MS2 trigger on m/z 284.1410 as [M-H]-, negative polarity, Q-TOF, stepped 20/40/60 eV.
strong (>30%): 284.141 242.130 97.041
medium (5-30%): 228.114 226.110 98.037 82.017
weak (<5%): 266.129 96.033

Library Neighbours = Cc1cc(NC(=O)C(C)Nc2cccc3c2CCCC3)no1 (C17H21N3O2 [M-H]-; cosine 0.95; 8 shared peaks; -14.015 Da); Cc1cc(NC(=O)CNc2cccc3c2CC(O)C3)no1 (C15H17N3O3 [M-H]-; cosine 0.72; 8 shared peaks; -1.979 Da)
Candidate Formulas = C16H19N3O2 (+1.9 ppm), C11H20ClN7 (+4.9 ppm), C9H16FN9O (+7.3 ppm), C11H25FNO4P (-7.9 ppm), C9H24FN5S2 (+9.0 ppm); 21 CHNOPSFCl formulas within 10 ppm
Formula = C16H19N3O2
Fragments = 266.129 C16H16N3O-; 242.130 C14H16N3O-; 228.114 C13H14N3O-; 97.041 C4H5N2O-; 82.017 C3H2N2O-
Groups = amide; aniline nitrogen; benzene ring
Smiles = Cc1cc(NC(=O)CNc2cccc3c2CCCC3)no1
